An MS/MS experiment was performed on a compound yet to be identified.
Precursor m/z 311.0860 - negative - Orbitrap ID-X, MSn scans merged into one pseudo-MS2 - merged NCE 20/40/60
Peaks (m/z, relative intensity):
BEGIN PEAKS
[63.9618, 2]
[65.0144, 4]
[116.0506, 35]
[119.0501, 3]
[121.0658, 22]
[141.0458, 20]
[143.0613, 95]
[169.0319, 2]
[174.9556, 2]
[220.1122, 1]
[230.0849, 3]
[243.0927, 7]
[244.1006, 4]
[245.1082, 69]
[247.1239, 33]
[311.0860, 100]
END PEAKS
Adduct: [M-H]-
Formula: C17H16N2O2S
Smiles: Cc1ccc(S(=O)(=O)Nc2cnc3ccccc3c2)cc1C
